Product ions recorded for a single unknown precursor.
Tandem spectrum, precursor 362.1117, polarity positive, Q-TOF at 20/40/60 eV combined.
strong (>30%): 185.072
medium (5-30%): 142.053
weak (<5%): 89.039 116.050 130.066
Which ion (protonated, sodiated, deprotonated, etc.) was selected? [M+H]+
Composition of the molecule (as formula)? C18H14F3N3O2
Structure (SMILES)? Cc1cc(C(=O)Nc2ccc(OC(F)F)c(F)c2)nn1-c1ccccc1
